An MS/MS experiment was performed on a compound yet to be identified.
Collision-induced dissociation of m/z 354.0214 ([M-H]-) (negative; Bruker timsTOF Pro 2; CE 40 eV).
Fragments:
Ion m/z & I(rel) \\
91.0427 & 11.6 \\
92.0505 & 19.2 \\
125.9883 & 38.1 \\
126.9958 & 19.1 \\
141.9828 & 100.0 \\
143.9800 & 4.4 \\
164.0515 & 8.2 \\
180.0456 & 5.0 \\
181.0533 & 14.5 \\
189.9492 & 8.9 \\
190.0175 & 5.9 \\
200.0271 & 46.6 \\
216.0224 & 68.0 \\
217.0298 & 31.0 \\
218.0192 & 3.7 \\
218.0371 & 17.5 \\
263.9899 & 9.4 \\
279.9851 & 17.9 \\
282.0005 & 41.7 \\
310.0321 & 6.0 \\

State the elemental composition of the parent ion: C15H13ClNO5S-. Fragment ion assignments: 282.0005 C12H9ClNO3S-, 279.9851 C12H7ClNO3S-, 126.9958 C6H4ClO-, 92.0505 C6H6N-, 91.0427 C6H5N-. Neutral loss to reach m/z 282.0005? C3H4O2. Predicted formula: C15H14ClNO5S. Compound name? 2-(5-chloro-2-ethoxybenzenesulfonamido)benzoic acid. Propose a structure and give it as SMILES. CCOc1ccc(Cl)cc1S(=O)(=O)Nc1ccccc1C(=O)O.
